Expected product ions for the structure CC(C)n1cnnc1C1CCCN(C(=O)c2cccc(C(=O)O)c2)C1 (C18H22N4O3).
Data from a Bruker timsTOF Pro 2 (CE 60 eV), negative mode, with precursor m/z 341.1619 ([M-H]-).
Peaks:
[122.0726   1000 "C6H8N3-" / 107.0483   488 "C7H7O-" / 81.0326   393 / 255.1246   326 "C14H15N4O-" / 134.0723   143 "C7H8N3-" / 94.0408   142 "C4H4N3-" / 82.0406   120 "C3H4N3-" / 120.0459   78 "C7H6NO-" / 121.0646   52 / 118.0406   52 / 120.0576   51 "C6H6N3-" / 121.0513   49 / 149.0835   49 "C7H9N4-" / 146.0601   30 "C9H8NO-" / 83.0609   24 / 119.0511   22]
